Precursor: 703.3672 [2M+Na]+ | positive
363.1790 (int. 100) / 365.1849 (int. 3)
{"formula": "C19H24N4O2", "precursor_ion": "C38H48N8NaO4+", "fragments": "363.1790 C19H24N4NaO2+", "instrument": "Bruker timsTOF Pro 2", "collision_energy": "40 eV", "ccs": "268.6"}
